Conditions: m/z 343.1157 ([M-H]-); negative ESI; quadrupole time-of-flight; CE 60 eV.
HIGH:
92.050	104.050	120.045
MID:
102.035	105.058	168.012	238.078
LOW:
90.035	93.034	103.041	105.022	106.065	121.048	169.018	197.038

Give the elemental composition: C15H24N2O3S2
Structural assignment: CC(C)(C)S(=O)Cc1cccc(NS(=O)(=O)N2CCCC2)c1
So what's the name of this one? N-{3-[(2-methylpropane-2-sulfinyl)methyl]phenyl}pyrrolidine-1-sulfonamide
